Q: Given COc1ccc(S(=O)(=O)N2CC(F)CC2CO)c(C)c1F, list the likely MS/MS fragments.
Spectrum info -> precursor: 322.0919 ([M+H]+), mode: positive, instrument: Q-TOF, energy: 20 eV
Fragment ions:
102.072: 1.00 <C5H9FN+>; 139.055: 0.19 <C8H8FO+>; 141.071: 0.13 <C8H10FO+>; 182.028: 0.17 <C5H9FNO3S+>; 203.018: 0.87 <C8H8FO3S+>; 304.082: 0.31 <C13H16F2NO3S+>;
322.093: 0.31 <C13H18F2NO4S+>
Ion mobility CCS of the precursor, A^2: 162.9
